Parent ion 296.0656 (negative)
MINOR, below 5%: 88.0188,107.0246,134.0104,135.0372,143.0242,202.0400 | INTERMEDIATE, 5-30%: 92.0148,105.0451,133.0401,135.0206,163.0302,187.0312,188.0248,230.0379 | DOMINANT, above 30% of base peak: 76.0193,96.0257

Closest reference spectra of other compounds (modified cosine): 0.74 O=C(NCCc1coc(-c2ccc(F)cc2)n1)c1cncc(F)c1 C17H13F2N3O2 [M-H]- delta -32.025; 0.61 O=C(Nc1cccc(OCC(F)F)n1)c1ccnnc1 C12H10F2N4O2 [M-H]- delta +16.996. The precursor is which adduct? [M-H]-. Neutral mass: 297.0725. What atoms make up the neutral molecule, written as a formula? C13H10F3N3O2. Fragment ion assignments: 230.0379 C11H5FN3O2-, 135.0206 C6H3N2O2-, 133.0401 C7H5N2O-, 105.0451 C6H5N2-, 96.0257 C5H3FN-, 76.0193 C5H2N-. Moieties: amide, pyridine, aryl fluoride. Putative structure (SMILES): O=C(Nc1cccc(OCC(F)F)n1)c1cncc(F)c1. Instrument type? Bruker timsTOF Pro 2. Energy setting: 60 eV. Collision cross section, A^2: 162.5.
